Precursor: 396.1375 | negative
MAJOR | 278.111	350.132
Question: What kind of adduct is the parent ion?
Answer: [M+HCOO]-
Question: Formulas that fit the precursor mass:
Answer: C14H24Cl2FN5 (+0.1 ppm), C17H19F2N3O3 (-0.4 ppm), C20H18FN3O2 (+2.8 ppm), C13H26N3O4PS (+3.2 ppm); 32 CHNOPSFCl formulas within 5 ppm
Question: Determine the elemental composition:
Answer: C17H19F2N3O3
Question: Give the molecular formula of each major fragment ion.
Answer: 350.132 C17H18F2N3O3-, 278.111 C14H14F2N3O-
Question: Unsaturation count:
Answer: 9
Question: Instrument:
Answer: Orbitrap ID-X
Question: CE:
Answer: NCE 20%
